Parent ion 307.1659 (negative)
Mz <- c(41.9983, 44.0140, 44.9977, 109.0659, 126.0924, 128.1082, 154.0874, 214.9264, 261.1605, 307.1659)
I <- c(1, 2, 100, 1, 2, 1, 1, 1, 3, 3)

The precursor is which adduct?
[M+HCOO]-
So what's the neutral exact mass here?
262.1681
Formula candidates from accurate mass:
C10H23ClN6 (+1.6 ppm), C15H22N2O2 (-1.6 ppm), C8H19FN8O (+4.2 ppm), C8H22N8S (-4.3 ppm)
What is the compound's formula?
C15H22N2O2
Which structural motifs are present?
alcohol; urea; benzene ring
Candidate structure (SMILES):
O=C(NCc1ccccc1)NC1CCCCC1CO
Instrument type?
Orbitrap ID-X, MSn scans merged into one pseudo-MS2
Collision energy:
NCE 15/20/40/60 merged
